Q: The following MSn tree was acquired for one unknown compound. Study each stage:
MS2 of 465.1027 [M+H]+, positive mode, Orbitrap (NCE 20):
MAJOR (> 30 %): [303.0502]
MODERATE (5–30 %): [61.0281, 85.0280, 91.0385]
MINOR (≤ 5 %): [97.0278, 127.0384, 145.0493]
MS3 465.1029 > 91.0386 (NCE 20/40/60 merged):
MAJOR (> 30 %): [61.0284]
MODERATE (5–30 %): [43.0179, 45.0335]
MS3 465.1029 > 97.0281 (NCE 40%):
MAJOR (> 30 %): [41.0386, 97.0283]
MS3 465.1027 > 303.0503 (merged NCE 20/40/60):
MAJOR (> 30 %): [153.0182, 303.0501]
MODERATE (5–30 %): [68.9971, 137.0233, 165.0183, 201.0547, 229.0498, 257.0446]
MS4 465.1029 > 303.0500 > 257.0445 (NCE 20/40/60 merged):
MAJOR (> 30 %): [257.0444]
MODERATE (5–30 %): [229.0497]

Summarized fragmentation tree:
C21H21O12+ -(C18H14O9)-> C3H7O3+
C21H21O12+ -(C16H16O10)-> C5H5O2+
C21H21O12+ -(C6H10O5)-> C15H11O7+ -(CH2O2)-> C14H9O5+
Formula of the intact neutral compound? C21H20O12. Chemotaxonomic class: Phenylpropanoids and polyketides > Flavonoids > Flavonoid glycosides. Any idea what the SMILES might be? O=c1c(OC2OC(CO)C(O)C(O)C2O)c(-c2ccc(O)c(O)c2)oc2cc(O)cc(O)c12.
